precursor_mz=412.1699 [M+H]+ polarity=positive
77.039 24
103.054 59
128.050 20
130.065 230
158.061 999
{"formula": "C22H25N3O3S", "precursor_ion": "C22H26N3O3S+", "fragments": "158.061 C10H8NO+; 130.065 C9H8N+", "diagnostic_ions": "130.065 = indolylmethyl (quinolinium), 77.039 = phenyl", "smiles": "Cc1ccc(S(=O)(=O)N2CCCN(C(=O)c3cn(C)c4ccccc34)CC2)cc1", "instrument": "Bruker timsTOF Pro 2", "collision_energy": "60 eV", "ccs": "197.0"}
